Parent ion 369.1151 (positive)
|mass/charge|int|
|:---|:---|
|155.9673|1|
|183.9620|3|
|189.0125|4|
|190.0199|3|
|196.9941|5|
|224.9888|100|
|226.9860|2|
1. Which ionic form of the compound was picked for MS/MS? [M+H]+
2. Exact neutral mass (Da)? 368.1074
3. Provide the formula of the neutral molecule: C16H21ClN4O2S
4. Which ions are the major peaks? 224.9888 C9H6ClN2OS+; 196.9941 C8H6ClN2S+; 189.0125 C9H5N2OS+
5. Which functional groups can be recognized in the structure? amide, alcohol, tertiary amine, piperazine, thiophene, pyrazole, aryl chloride
6. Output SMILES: CC1CN(C(=O)c2cn(C)nc2-c2ccc(Cl)s2)CCN1CCO
7. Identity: 2-{4-[3-(5-chlorothiophen-2-yl)-1-methyl-1H-pyrazole-4-carbonyl]-2-methylpiperazin-1-yl}ethan-1-ol
8. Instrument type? Bruker timsTOF Pro 2
9. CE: 40 eV
10. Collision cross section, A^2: 182.9
